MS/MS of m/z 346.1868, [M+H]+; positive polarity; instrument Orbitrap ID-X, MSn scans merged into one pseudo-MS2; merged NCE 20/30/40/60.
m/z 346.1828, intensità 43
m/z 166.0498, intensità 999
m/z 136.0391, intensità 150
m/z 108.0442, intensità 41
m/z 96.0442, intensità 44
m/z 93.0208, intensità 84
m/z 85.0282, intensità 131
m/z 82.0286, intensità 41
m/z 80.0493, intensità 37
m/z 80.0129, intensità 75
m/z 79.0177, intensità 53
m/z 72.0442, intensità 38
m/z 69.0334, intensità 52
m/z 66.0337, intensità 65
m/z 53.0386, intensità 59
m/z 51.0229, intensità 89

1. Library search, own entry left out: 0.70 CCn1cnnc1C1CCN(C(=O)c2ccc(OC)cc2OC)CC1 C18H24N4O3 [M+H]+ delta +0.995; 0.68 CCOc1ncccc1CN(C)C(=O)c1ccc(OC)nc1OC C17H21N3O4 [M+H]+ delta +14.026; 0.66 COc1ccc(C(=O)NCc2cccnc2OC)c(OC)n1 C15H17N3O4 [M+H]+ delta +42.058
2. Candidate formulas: C17H23N5O3 (-1.6 ppm), C9H25ClFN9O2 (-2.5 ppm), C10H29ClN7O2P (-4.0 ppm); 20 CHNOPSFCl formulas within 5 ppm
3. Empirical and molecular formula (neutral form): C17H23N5O3
4. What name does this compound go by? 3-[4-(5-ETHYL-4H-1,2,4-TRIAZOL-3-YL)PIPERIDINE-1-CARBONYL]-2,6-DIMETHOXYPYRIDINE
5. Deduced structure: CCc1nc(C2CCN(C(=O)c3ccc(OC)nc3OC)CC2)n[nH]1
